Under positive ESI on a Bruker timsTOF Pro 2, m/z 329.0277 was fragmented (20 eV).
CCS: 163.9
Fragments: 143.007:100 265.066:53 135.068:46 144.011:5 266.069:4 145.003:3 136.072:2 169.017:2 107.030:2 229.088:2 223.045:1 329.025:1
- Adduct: [M+H]+
- Mass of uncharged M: 328.0197
- Candidate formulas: C11H17ClO5S2 (-0.5 ppm), C10H13ClO10 (+2.1 ppm), C12H10ClFN4O2S (+2.2 ppm), C20H8O3S (+3.1 ppm), C6H12ClF3N4O4S (-4.8 ppm); 110 CHNOPSFCl formulas within 10 ppm
- State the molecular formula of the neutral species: C12H10ClFN4O2S
- Major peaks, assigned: 143.007 C7H5ClF+
- Structure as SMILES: Cn1cc(C#N)c(NS(=O)(=O)Cc2ccc(Cl)c(F)c2)n1
